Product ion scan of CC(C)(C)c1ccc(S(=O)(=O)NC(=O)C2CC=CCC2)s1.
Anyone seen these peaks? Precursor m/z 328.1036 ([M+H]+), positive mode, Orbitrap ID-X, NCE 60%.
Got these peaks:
peak_mz: 53.0383,55.0540,57.0696,58.9947,67.0538,79.0538,81.0695,91.0538,93.0695,95.0487,95.0851,97.0103,99.0258,103.0538,105.0694,106.0772,111.0259,124.0337,127.0571,203.0193
RelativeIntensity: 5,4,5,19,3,41,100,25,18,12,6,7,8,8,29,12,11,5,86,7
